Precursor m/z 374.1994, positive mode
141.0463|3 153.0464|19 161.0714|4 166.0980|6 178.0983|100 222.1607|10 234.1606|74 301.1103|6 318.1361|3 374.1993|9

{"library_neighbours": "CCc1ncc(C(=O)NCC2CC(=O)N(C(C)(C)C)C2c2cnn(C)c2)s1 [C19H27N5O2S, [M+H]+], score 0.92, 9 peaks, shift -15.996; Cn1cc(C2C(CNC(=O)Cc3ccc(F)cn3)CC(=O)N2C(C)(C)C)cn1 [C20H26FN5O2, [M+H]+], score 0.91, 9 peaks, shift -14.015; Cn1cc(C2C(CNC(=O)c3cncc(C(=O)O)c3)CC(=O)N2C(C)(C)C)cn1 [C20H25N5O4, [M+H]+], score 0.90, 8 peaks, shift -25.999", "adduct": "[M+H]+", "neutral_mass": "373.1914", "candidate_formulas": "C16H25F2N5O3 (-1.1 ppm), C19H24FN5O2 (+1.9 ppm), C20H33Cl2NO (-4.8 ppm); 53 CHNOPSFCl formulas within 10 ppm", "formula": "C19H24FN5O2", "fragments": "301.1103 C15H14FN4O2+; 234.1606 C13H20N3O+; 222.1607 C12H20N3O+; 166.0980 C8H12N3O+; 153.0464 C7H6FN2O+", "smiles": "Cn1cc(C2C(CNC(=O)c3ncccc3F)CC(=O)N2C(C)(C)C)cn1", "instrument": "Bruker timsTOF Pro 2", "collision_energy": "20 eV", "ccs": "185.7"}
